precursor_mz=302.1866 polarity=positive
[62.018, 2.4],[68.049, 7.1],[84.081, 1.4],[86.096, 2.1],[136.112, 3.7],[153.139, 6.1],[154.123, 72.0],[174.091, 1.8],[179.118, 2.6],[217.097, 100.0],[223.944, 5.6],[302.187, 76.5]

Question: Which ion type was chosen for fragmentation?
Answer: [M+H]+
Question: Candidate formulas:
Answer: C8H25FN7O2P (+0.6 ppm), C17H23N3O2 (+1.0 ppm), C12H26F3N3S (-2.1 ppm), C15H28NO3P (-4.5 ppm); 9 CHNOPSFCl formulas within 5 ppm
Question: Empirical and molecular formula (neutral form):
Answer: C17H23N3O2
Question: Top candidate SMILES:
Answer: COc1ccc(NC(=O)NCC#CCN2CCCCC2)cc1
Question: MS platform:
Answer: Orbitrap ID-X
Question: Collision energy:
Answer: NCE 20
